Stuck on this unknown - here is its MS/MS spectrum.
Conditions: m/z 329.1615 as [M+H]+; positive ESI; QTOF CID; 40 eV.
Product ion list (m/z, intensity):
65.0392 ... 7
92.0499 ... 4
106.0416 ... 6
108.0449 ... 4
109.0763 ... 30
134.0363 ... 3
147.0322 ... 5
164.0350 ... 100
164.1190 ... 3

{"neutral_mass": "328.1535", "fragments": "164.0350 C8H6NO3+; 109.0763 C6H9N2+; 108.0449 C6H6NO+; 92.0499 C6H6N+; 65.0392 C5H5+", "formula": "C17H20N4O3", "name": "4-(1-methyl-1H-pyrazol-5-yl)-1-(3-methyl-2-nitrobenzoyl)piperidine", "smiles": "Cc1cccc(C(=O)N2CCC(c3ccnn3C)CC2)c1[N+](=O)[O-]"}
